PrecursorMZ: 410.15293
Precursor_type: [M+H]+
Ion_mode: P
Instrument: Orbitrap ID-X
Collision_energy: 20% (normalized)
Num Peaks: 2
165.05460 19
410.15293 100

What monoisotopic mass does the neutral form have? 409.1460
Any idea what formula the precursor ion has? C22H24N3O3S+
Give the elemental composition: C22H23N3O3S
Please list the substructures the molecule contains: amide, methoxy, thioether, benzene ring, pyrazole
Best-matching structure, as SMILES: COc1cccc(C(=O)Nc2c3c(nn2-c2cc(C)cc(C)c2)CSC3)c1OC
